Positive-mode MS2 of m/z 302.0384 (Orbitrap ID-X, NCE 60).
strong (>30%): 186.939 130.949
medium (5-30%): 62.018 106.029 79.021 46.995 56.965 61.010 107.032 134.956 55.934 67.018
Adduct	[M+H]+
Formula	C12H16BrNO3
